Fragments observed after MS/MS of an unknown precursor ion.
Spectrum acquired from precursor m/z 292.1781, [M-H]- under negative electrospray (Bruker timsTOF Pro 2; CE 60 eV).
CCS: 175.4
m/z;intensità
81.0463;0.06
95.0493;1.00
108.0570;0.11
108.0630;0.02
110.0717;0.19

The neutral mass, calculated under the [M-H]- assumption, is 292.1781 + 1.0073 = 293.1854 Da.
Against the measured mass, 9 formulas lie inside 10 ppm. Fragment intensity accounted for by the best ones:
C14H23N5O2 +0.7 ppm, 98%
C9H24ClN9 +3.6 ppm, 90%
C12H22F3N5 +9.0 ppm, 100%
Fragment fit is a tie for C14H23N5O2 and C12H22F3N5. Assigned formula C14H23N5O2 (+0.7 ppm, RDBE 6).
Here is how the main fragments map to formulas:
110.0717 C5H8N3-, loss of C9H14N2O2
108.0570 C5H6N3-, loss of C9H16N2O2
95.0493 C6H7O-, loss of C8H15N5O
81.0463 C4H5N2-, loss of C10H17N3O2
Structure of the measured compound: 3-(1,3-dimethyl-1H-pyrazol-5-yl)-1-[2-(2-oxoazepan-1-yl)ethyl]urea, C14H23N5O2, Cc1cc(NC(=O)NCCN2CCCCCC2=O)n(C)n1.
